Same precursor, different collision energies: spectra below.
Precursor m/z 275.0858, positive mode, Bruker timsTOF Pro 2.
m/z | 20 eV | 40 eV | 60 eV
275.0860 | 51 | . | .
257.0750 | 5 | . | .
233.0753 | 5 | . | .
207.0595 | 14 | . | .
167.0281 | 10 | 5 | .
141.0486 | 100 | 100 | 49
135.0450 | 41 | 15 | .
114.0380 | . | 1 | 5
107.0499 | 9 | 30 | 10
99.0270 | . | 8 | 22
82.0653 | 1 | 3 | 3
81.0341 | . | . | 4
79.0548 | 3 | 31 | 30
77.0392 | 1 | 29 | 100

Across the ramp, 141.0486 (C6H9N2S+) is the base peak at the low end and 77.0392 (C6H5+) at the high end.
1. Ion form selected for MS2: [M+H]+
2. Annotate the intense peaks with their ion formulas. 207.0595 C10H11N2OS+, 167.0281 C7H7N2OS+, 141.0486 C6H9N2S+, 135.0450 C8H7O2+, 107.0499 C7H7O+, 79.0548 C6H7+, 77.0392 C6H5+
3. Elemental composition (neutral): C14H14N2O2S
4. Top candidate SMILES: O=C(Nc1nc2c(s1)CCC2)C1CC1c1ccco1
